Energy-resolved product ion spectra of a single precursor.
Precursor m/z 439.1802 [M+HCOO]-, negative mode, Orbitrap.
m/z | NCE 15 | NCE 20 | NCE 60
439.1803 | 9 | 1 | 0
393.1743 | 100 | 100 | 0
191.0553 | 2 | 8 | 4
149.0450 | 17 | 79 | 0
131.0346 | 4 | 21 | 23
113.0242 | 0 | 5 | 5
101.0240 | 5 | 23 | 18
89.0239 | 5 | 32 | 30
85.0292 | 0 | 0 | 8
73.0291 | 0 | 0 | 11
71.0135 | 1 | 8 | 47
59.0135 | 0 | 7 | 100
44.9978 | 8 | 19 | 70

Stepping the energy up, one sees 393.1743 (C17H29O10-) lose its lead to 59.0135 (C2H3O2-).
{"fragments": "393.1743 C17H29O10-, 149.0450 C5H9O5-, 131.0346 C5H7O4-, 101.0240 C4H5O3-, 89.0239 C3H5O3-, 73.0291 C3H5O2-, 71.0135 C3H3O2-, 59.0135 C2H3O2-", "formula": "C17H30O10", "class": "Lipids and lipid-like molecules > Fatty Acyls > Fatty acyl glycosides", "smiles": "CCC=CCCOC1OC(COC2OCC(O)C(O)C2O)C(O)C(O)C1O", "name": "(Z)-3-Hexenylvicianoside"}
